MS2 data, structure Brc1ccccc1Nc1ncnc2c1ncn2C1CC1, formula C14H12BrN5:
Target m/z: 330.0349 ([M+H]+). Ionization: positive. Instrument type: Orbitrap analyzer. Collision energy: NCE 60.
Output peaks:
strong (>30%): 250.109
medium (5-30%): 209.070 210.077
weak (<5%): 222.077 223.098 224.093
